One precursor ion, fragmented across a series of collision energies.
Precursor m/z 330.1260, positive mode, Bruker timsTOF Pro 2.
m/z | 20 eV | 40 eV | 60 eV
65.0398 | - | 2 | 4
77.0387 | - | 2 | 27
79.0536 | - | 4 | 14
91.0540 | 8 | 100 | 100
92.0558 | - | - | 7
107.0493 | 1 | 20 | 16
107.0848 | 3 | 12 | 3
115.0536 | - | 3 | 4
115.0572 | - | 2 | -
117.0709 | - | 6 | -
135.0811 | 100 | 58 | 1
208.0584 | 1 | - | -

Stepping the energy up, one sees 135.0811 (C9H11O+) lose its lead to 91.0540 (C7H7+).
What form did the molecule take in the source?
[M+H]+
What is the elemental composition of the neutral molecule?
C17H19N3O2S
Annotation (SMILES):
CCOc1ccccc1CSCCn1nc2ccccn2c1=O
